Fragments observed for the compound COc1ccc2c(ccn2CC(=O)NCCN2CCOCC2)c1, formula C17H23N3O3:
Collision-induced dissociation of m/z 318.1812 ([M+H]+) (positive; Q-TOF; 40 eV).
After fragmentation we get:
"m/z (Th)","intensity"
"114.0923","2"
"117.0584","6"
"145.0532","5"
"147.0686","5"
"160.0769","100"
"162.0922","3"
"231.1136","7"
CCS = 175.9
